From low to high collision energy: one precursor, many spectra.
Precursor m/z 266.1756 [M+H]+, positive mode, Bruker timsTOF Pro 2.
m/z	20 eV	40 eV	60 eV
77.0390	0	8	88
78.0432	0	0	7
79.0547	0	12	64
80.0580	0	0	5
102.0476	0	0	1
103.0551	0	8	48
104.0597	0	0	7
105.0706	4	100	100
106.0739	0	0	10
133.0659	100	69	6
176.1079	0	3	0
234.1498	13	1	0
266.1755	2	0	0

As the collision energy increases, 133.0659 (C9H9O+) gives way to 105.0706 (C8H9+) as the dominant ion.
{"fragments": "234.1498 C14H20NO2+, 133.0659 C9H9O+, 105.0706 C8H9+, 103.0551 C8H7+, 77.0390 C6H5+", "formula": "C15H23NO3", "smiles": "COCCN(CCOC)C(=O)c1cccc(C)c1C"}
